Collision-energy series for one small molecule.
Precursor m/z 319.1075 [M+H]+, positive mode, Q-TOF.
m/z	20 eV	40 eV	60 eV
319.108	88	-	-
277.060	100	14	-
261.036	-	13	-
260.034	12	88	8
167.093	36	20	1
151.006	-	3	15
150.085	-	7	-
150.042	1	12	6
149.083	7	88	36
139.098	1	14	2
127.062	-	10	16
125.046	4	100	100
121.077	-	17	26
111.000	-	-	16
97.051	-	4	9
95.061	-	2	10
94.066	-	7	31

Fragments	277.060 C11H10ClN6O+; 260.034 C11H7ClN5O+; 151.006 C7H4ClN2+; 150.042 C5H4N5O+; 139.098 C6H11N4+; 111.000 C6H4Cl+
Formula	C14H15ClN6O
Smiles	CC(C)Nc1n[nH]c(N)c1-c1nc(-c2ccc(Cl)cc2)no1
